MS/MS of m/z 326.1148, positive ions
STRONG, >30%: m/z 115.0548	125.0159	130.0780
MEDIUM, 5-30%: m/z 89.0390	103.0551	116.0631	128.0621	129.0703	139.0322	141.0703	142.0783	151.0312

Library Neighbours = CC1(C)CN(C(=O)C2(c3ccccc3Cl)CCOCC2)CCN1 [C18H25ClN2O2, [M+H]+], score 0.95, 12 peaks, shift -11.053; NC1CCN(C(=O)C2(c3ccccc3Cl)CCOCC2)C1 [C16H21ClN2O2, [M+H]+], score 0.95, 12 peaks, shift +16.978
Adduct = [M+H]+
Formula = C16H20ClNO4
Fragments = 130.0780 C10H10+, 125.0159 C7H6Cl+, 115.0548 C9H7+
Name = 3-{[4-(2-chlorophenyl)oxan-4-yl]formamido}-2-methylpropanoic acid
Smiles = CC(CNC(=O)C1(c2ccccc2Cl)CCOCC1)C(=O)O
Instrument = Bruker timsTOF Pro 2
Collision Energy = 60 eV
Ccs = 165.4
